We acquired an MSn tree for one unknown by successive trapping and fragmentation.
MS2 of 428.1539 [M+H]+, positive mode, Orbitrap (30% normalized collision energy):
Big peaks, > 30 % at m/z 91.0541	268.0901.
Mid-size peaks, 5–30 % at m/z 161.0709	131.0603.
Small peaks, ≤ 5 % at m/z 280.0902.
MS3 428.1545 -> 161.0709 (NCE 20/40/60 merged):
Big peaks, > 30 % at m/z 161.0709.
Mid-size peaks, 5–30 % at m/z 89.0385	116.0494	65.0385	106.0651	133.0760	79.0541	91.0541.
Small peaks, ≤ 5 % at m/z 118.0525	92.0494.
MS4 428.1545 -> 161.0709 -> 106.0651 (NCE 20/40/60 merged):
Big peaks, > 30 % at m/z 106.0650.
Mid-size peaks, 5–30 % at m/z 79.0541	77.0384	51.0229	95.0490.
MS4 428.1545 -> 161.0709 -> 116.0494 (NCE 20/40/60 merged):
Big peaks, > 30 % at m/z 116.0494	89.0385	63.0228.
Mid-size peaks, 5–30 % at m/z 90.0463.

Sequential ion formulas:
C24H22N5OS+ -(C15H13N3S)-> C9H9N2O+ -(C2HNO)-> C7H8N+
C24H22N5OS+ -(C15H13N3S)-> C9H9N2O+ -(CH3NO)-> C8H6N+
Give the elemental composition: C24H21N5OS
Can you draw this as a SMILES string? Cc1[nH]c(=O)c(C#N)c(C)c1CSc1nnc(-c2ccccc2)n1Cc1ccccc1
